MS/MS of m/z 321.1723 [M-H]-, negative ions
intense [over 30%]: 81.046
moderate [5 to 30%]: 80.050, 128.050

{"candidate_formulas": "C11H24ClFN8 (-0.2 ppm), C19H22N4O (+0.7 ppm), C16H31FOS2 (-1.4 ppm); 25 CHNOPSFCl formulas within 10 ppm", "formula": "C19H22N4O", "fragments": "128.050 C9H6N-, 81.046 C4H5N2-, 80.050 C5H6N-", "name": "2-(1H-indol-3-yl)-1-{2-[(4-methyl-1H-pyrazol-1-yl)methyl]pyrrolidin-1-yl}ethan-1-one", "smiles": "C1CC(Cn2cc(C)cn2)N(C(=O)Cc2c[nH]c3ccccc23)C1", "instrument": "Bruker timsTOF Pro 2", "collision_energy": "60 eV", "ccs": "173.6"}
